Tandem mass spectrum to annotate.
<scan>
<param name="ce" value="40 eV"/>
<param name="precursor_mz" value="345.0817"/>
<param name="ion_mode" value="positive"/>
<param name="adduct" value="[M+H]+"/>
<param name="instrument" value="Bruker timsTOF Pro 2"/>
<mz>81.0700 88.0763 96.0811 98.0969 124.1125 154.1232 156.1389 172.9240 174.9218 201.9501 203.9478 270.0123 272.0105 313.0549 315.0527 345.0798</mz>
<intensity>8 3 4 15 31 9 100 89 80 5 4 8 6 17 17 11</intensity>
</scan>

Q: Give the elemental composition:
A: C14H21BrN2O3
Q: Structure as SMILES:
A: COCCN1CCC(CNC(=O)c2coc(Br)c2)CC1
